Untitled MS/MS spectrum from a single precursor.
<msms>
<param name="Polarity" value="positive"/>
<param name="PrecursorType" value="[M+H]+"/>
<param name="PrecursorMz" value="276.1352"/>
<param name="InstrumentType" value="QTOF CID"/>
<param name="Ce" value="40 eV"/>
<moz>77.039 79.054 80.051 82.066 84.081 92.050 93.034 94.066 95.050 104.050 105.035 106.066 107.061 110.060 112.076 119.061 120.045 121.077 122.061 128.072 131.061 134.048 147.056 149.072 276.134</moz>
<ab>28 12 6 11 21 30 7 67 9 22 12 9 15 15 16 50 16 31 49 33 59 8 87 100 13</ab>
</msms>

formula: C14H17N3O3
name: 1-(4-cyclopropylpyrimidine-5-carbonyl)piperidine-3-carboxylic acid
smiles: O=C(O)C1CCCN(C(=O)c2cncnc2C2CC2)C1
